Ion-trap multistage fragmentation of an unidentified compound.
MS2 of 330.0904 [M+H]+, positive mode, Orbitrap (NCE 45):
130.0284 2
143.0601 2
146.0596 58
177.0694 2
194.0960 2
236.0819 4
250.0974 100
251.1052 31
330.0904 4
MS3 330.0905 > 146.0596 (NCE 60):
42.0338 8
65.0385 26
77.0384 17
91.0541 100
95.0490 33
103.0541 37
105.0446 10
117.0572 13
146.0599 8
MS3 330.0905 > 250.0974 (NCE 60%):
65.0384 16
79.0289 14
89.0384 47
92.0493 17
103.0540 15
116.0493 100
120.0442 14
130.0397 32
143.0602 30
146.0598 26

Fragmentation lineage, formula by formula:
C16H16N3O3S+ -(CH4O2S)-> C15H12N3O+
{"formula": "C16H15N3O3S", "smiles": "Cc1nn(-c2ccc(NS(C)(=O)=O)cc2)c(=O)c2ccccc12"}
